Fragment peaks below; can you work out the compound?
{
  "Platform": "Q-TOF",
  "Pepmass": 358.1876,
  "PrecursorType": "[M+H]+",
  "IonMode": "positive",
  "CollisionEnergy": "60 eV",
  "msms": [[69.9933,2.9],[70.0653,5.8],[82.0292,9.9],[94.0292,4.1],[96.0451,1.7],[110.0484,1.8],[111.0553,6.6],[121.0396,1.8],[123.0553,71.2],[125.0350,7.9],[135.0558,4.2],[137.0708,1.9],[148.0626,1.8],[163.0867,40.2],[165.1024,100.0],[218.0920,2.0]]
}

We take [M+H]+, so the intact neutral weighs 358.1876 - 1.0073 = 357.1803 Da.
45 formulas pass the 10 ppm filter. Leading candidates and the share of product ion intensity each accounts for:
C18H23N5O3 +0.7 ppm, 100%
C15H24FN5O4 -2.5 ppm, 99%
C12H24N9O2P +3.5 ppm, 100%
Parsimony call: C18H23N5O3 (+0.7 ppm, RDBE 10) beats C12H24N9O2P, which covers the fragments equally but needs more heteroatom kinds.
Candidate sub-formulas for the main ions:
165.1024 C9H13N2O+, loss of C9H11N3O2
163.0867 C9H11N2O+, loss of C9H13N3O2
135.0558 C7H7N2O+, loss of C11H17N3O2
125.0350 C5H5N2O2+, loss of C13H19N3O
123.0553 C6H7N2O+, loss of C12H17N3O2
111.0553 C5H7N2O+, loss of C13H17N3O2
94.0292 C5H4NO+, loss of C13H20N4O2
82.0292 C4H4NO+, loss of C14H20N4O2
70.0653 C4H8N+, loss of C14H16N4O3; pyrrolinium (proline/pyrrolidine immonium)
Fragment-to-structure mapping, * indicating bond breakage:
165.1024 *Oc1cccnc1N1CCCC1
163.0867 *Oc1cccnc1N1CCCC1
125.0350 *C(=O)Nc1cc(C)on1
111.0553 *NC(=O)N1CCC(*)C1
Confirmed: Cc1cc(NC(=O)N2CCC(Oc3cccnc3N3CCCC3)C2)no1 (C18H23N5O3).
